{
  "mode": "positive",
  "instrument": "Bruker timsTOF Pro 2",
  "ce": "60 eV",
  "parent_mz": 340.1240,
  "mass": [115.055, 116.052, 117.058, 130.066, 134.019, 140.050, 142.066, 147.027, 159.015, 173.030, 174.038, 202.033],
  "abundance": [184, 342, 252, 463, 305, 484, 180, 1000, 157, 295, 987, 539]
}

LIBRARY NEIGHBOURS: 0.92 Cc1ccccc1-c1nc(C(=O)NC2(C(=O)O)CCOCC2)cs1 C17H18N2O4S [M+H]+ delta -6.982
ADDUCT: [M+H]+
CANDIDATE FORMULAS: C10H21ClF3N3O4 (-1.6 ppm), C17H17N5OS (+4.0 ppm), C11H22N3O7P (-8.3 ppm); 63 CHNOPSFCl formulas within 10 ppm
FORMULA: C17H17N5OS
FRAGMENTS: 202.033 C11H8NOS+; 174.038 C10H8NS+; 173.030 C10H7NS+
SMILES: Cc1ccccc1-c1nc(C(=O)N2CCn3c(C)nnc3C2)cs1
